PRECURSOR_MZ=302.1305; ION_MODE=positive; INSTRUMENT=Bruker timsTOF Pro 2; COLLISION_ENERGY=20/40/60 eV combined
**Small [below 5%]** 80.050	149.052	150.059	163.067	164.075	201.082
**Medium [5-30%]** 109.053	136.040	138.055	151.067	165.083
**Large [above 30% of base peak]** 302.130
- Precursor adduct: [M+H]+
- What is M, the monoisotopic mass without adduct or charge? 301.1227
- What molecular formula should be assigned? C16H16FN3O2
- Formula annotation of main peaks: 165.083 C9H10FN2+, 151.067 C8H8FN2+, 138.055 C7H8NO2+, 136.040 C7H6NO2+, 109.053 C6H7NO+
- DBE: 10
- Tentative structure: CN1CCN(C(=O)c2ccc(=O)n(C)c2)c2cc(F)ccc21
- Assigned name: 5-(7-fluoro-4-methyl-1,2,3,4-tetrahydroquinoxaline-1-carbonyl)-1-methyl-1,2-dihydropyridin-2-one
